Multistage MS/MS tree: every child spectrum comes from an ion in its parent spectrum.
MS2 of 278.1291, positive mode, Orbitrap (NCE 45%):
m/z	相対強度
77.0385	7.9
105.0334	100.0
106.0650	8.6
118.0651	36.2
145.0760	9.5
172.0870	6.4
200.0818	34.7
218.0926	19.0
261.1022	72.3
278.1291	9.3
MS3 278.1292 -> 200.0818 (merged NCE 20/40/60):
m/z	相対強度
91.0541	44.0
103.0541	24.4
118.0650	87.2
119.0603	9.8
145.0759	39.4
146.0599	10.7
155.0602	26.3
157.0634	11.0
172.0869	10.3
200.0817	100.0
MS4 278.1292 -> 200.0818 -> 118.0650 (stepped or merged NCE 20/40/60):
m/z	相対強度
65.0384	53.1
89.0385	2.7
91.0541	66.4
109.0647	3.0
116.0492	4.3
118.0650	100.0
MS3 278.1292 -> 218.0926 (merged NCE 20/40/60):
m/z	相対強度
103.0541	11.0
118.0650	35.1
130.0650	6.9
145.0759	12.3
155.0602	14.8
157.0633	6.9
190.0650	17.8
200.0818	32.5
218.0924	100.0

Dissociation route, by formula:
C17H16N3O+ -(C6H6)-> C11H10N3O+
Which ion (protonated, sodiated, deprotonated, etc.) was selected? [M+H]+. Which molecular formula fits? C17H15N3O. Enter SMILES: Cc1ccc(-n2cnc(N)c2C(=O)c2ccccc2)cc1.
